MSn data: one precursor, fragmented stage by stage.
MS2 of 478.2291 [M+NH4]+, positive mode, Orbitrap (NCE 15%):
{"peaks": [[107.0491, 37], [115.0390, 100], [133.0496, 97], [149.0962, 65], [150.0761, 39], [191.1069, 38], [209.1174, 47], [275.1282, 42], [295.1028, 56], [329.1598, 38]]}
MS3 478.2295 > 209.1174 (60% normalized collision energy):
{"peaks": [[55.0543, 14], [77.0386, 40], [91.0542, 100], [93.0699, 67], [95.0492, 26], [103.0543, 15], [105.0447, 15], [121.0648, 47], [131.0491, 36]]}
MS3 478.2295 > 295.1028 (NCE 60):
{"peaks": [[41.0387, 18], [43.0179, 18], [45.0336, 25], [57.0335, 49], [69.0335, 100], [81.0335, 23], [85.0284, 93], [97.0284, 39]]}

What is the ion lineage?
C21H36NO11+ -(C9H19NO8)-> C12H17O3+
C21H36NO11+ -(C10H17NO2)-> C11H19O9+
Formula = C21H32O11
Class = Fatty acyl glycosides
Np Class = Shikimates and Phenylpropanoids / Phenylethanoids (C6-C2)
Smiles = CC(CCc1ccc(O)cc1)OC1OC(COC2OCC(O)(CO)C2O)C(O)C(O)C1O
Main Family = Betulaceae
